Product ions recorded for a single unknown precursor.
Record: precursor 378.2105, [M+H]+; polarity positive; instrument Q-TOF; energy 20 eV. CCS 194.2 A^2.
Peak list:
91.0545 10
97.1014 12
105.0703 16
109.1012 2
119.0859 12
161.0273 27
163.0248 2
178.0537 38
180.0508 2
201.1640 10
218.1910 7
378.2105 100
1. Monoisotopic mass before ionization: 377.2025
2. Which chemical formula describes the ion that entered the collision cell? C21H32NO3S+
3. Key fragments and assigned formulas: 218.1910 C15H24N+, 201.1640 C15H21+, 178.0537 C6H12NO3S+, 161.0273 C6H9O3S+, 119.0859 C9H11+, 105.0703 C8H9+, 97.1014 C7H13+, 91.0545 C7H7+
4. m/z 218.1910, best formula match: C15H24N+
5. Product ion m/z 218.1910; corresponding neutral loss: C6H8O3S
6. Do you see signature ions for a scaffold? 91.0545 = benzyl/tropylium
7. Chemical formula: C21H31NO3S
8. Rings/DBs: 7
9. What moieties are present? amide; benzene ring
10. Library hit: N-(1-cyclohexyl-3-phenylpropan-2-yl)-2-(1,1-dioxo-1lambda6-thiolan-3-yl)acetamide
11. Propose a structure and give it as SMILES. O=C(CC1CCS(=O)(=O)C1)NC(Cc1ccccc1)CC1CCCCC1
